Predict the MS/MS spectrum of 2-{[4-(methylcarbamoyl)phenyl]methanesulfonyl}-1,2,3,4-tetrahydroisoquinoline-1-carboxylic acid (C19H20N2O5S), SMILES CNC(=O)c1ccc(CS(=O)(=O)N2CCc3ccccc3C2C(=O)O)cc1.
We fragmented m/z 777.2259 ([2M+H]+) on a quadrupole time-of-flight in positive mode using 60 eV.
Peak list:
strong (>30%): 120.0812 148.0761
medium (5-30%): 130.0662 176.0715 222.1286 279.1501 294.1130 325.1551
weak (<5%): 132.0816 250.1231
CCS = 265.2
